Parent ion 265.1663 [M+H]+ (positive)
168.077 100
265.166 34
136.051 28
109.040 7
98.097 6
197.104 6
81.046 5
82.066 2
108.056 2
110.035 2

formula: C13H20N4O2
fragments: 197.104 C8H13N4O2+; 168.077 C7H10N3O2+; 136.051 C6H6N3O+; 109.040 C5H5N2O+; 98.097 C6H12N+; 81.046 C4H5N2+
groups: methoxy, urea, pyrazole
smiles: COCCn1cc(NC(=O)N2CC=C(C)CC2)cn1
instrument: Bruker timsTOF Pro 2
collision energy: stepped 20/40/60 eV
ccs: 168.0
